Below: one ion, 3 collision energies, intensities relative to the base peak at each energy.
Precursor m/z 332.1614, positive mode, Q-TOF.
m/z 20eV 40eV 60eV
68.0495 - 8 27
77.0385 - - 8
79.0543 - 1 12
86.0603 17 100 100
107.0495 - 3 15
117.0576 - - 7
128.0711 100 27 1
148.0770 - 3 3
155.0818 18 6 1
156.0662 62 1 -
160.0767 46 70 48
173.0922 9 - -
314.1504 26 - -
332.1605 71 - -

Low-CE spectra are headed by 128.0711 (C6H10NO2+); high-CE spectra are headed by 86.0603 (C4H8NO+).
- Name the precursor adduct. [M+H]+
- Fragment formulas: 314.1504 C17H20N3O3+, 160.0767 C10H10NO+, 156.0662 C7H10NO3+, 155.0818 C7H11N2O2+, 128.0711 C6H10NO2+, 86.0603 C4H8NO+, 68.0495 C4H6N+
- MolecularFormula: C17H21N3O4
- SMILES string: CC(=O)N1CC(O)CC1C(=O)NCCc1nc2c(C)cccc2o1
